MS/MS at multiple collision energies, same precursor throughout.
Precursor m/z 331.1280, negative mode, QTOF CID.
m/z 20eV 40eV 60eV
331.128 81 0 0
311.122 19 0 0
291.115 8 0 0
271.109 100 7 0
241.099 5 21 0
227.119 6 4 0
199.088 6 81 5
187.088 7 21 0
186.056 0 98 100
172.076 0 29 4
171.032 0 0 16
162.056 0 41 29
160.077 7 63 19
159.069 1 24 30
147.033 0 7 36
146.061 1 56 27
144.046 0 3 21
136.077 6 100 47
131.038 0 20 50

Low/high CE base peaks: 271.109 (C15H15N2O3-) / 186.056 (C11H8NO2-).
1. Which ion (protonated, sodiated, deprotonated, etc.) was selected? [M-H]-
2. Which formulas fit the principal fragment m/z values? 311.122 C15H17F2N2O3-, 271.109 C15H15N2O3-, 199.088 C12H11N2O-, 187.088 C11H11N2O-, 186.056 C11H8NO2-, 172.076 C11H10NO-, 171.032 C10H5NO2-, 162.056 C9H8NO2-
3. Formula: C15H19F3N2O3
4. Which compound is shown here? N-(5-ethyl-2-hydroxyphenyl)-4-(2,2,2-trifluoroethyl)morpholine-3-carboxamide
5. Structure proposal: CCc1ccc(O)c(NC(=O)C2COCCN2CC(F)(F)F)c1
